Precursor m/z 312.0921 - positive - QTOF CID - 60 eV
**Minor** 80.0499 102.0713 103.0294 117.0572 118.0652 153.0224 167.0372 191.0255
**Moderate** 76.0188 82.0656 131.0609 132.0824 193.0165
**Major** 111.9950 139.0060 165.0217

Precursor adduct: [M+H]+
Exact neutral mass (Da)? 311.0837
State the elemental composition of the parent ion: C14H16ClFN3O2+
MS2 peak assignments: 193.0165 C9H6ClN2O+; 167.0372 C8H8ClN2+; 165.0217 C8H6ClN2+; 132.0824 C6H11FNO+; 131.0609 C8H7N2+; 102.0713 C5H9FN+; 82.0656 C5H8N+; 80.0499 C5H6N+
Ion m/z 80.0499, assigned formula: C5H6N+
m/z 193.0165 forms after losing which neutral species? C5H10FNO
Give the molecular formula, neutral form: C14H15ClFN3O2
Ring/double-bond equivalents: 8
Which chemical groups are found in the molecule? alcohol; tertiary amine; pyridine; pyrrolidine; pyrimidine; aryl chloride
Report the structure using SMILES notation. O=c1cc(CN2CC(F)CC2CO)nc2ccc(Cl)cn12
